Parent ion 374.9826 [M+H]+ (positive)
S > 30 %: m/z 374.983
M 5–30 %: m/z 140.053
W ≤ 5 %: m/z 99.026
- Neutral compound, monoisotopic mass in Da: 373.9758
- Which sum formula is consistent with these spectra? C13H15BrN2O2S2
- Structural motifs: sulfonamide, benzene ring, thiazole, aryl bromide
- Structure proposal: Cc1nc(C)c(CCNS(=O)(=O)c2ccc(Br)cc2)s1
- Instrument: Orbitrap ID-X
- Collision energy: 20% (normalized)
